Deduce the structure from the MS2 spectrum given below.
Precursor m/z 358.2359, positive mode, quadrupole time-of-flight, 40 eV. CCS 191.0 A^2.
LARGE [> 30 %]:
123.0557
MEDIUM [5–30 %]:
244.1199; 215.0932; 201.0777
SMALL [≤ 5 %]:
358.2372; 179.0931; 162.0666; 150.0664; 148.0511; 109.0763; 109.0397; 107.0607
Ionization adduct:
[M+H]+
Give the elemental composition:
C18H27N7O
Structure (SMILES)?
n1(C)cc(CN2CCC(N(C)C)C2)c(C(=O)N2CCc3[nH]ncc3C2)n1
